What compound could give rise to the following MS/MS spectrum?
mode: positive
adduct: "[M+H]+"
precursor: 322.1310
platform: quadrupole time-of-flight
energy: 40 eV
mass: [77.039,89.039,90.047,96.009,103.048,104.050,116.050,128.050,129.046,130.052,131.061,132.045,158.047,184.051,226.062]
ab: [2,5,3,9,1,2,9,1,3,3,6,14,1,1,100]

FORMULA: C17H15N5O2
SMILES: Cc1cc(C)n(Cc2cccc(-c3noc(-c4ccon4)n3)c2)n1
